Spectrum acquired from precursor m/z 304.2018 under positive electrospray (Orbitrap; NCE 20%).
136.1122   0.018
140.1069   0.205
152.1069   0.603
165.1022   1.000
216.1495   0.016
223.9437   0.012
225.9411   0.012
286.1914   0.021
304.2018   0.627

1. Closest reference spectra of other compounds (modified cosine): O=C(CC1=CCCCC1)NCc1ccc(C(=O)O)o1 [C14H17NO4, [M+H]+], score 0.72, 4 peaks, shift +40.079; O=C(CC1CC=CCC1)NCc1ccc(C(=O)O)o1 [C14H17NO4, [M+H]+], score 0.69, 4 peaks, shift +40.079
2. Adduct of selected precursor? [M+H]+
3. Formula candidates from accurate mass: C17H25N3O2 (-0.5 ppm), C12H26ClN7 (+2.3 ppm), C10H25N9S (-2.8 ppm), C14H26FN3O3 (-4.3 ppm), C10H22FN9O (+4.6 ppm); 6 CHNOPSFCl formulas within 5 ppm
4. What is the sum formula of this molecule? C17H25N3O2
5. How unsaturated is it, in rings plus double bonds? 7
6. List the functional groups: alcohol; tertiary amine; pyrrolidine; pyrazole
7. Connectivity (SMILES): Cn1nccc1C1OCCC1CN1CC2CC3CC2C1C3O
